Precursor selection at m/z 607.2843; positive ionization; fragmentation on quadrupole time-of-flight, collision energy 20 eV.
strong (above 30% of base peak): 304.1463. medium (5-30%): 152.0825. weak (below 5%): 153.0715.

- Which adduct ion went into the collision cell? [2M+H]+
- What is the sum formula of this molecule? C16H18FN3O2
- Major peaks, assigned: 153.0715 C9H10FO+
- What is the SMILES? COc1ccc(F)cc1C(C)NC(=O)c1cc2n(n1)CCC2
